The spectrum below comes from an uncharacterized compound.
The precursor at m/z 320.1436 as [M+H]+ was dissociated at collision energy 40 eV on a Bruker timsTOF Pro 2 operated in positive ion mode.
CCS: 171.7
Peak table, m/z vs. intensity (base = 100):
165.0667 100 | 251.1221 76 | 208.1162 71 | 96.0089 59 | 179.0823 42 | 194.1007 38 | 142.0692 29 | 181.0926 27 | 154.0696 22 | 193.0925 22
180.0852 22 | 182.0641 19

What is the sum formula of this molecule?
C16H21N3O2S
What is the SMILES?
CC(C)(C)c1csc(C2CCCCN2C(=O)c2ccon2)n1
